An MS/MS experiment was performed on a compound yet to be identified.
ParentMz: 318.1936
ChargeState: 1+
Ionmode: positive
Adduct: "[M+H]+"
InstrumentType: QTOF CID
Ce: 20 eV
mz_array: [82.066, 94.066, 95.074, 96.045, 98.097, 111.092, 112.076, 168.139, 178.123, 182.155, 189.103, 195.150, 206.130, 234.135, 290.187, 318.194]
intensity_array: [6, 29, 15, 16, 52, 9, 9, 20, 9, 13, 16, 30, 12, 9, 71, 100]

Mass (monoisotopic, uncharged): 317.1852. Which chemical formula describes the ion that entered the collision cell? C16H24N5O2+. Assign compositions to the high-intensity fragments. 168.139 C10H18NO+; 98.097 C6H12N+; 94.066 C6H8N+. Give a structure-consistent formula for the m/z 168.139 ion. C10H18NO+. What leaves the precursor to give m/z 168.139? C6H6N4O. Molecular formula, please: C16H23N5O2. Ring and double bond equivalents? 8. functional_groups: amide, piperidine, furan. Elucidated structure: CC(C)(C)C(=O)N1CCC(Cn2nnc(-c3ccco3)n2)CC1.
